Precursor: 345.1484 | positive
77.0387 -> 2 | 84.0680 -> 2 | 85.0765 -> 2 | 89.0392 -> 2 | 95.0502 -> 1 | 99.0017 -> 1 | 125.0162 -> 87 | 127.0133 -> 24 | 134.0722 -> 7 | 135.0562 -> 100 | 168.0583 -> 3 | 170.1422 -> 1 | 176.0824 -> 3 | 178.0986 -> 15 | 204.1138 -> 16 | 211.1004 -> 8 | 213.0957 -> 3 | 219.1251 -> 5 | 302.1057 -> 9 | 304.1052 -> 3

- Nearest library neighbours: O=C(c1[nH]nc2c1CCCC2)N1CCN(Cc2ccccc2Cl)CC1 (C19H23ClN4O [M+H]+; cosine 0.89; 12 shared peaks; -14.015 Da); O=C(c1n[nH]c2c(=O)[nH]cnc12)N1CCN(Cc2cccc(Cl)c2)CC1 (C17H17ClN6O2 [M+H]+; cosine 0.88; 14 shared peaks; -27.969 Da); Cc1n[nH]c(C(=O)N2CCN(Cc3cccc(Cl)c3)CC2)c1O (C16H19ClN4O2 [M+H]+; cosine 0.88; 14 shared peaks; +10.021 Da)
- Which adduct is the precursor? [M+H]+
- What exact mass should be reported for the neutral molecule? 344.1404
- Deduce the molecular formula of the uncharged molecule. C18H21ClN4O
- Which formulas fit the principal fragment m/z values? 302.1057 C16H17ClN3O+, 211.1004 C11H16ClN2+, 204.1138 C11H14N3O+, 168.0583 C9H11ClN+, 125.0162 C7H6Cl+
- Double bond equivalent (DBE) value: 10
- What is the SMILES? O=C(c1n[nH]c2c1CCC2)N1CCN(Cc2ccccc2Cl)CC1
- Which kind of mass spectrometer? Bruker timsTOF Pro 2
- Which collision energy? 40 eV
- Collision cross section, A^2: 185.8
